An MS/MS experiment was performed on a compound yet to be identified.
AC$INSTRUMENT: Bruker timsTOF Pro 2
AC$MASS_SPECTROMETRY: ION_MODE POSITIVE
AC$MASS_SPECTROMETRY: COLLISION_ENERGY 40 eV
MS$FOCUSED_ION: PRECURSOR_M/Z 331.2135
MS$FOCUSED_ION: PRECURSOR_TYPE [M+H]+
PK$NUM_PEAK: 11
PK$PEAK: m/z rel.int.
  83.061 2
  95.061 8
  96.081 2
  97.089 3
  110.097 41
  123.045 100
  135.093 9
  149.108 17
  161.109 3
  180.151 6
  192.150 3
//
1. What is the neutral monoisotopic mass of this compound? 330.2056
2. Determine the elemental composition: C18H26N4O2
3. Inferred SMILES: Cc1coc(C)c1C(=O)NCC1CCCN(C)C1c1ccnn1C
